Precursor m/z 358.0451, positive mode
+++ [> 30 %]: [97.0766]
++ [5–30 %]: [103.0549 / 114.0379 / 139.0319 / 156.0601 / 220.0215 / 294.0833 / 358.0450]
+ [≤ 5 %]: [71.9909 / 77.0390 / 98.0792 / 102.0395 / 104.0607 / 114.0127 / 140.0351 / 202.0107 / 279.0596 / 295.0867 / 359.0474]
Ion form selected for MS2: [M+H]+. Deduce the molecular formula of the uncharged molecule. C14H16ClN3O2S2. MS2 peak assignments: 139.0319 C6H7N2S+; 114.0127 C3H4N3S+; 103.0549 C8H7+. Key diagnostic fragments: 77.0390 = phenyl. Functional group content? sulfone; benzene ring; pyrrolidine; aryl chloride. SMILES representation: C(C)(c1cccc(Cl)c1)S(=O)(=O)c1nnc(N2CCCC2)s1. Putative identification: 2-[1-(3-chlorophenyl)ethanesulfonyl]-5-(pyrrolidin-1-yl)-1,3,4-thiadiazole. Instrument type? Bruker timsTOF Pro 2. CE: 20/40/60 eV combined. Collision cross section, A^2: 173.7.
